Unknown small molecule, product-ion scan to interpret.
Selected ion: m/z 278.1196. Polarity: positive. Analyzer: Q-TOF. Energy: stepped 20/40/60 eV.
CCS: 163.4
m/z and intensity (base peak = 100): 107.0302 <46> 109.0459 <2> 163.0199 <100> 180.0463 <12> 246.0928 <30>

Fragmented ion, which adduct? [M+H]+. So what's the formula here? C15H16FNO3. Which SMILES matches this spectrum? COC1(CNC(=O)c2cc3cc(F)ccc3o2)CCC1.
